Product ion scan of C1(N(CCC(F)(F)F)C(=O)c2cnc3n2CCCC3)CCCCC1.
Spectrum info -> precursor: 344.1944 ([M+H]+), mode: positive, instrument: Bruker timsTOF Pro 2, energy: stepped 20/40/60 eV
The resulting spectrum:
  (344.1956 1000) = C17H25F3N3O+
  (262.1178 621) = C11H15F3N3O+
  (149.0716 158) = C8H9N2O+
  (123.0923 154)
  (81.0456 48)
  (107.0246 42) = C5H3N2O+
  (82.0533 25) = C4H6N2+
CCS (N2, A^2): 179.6
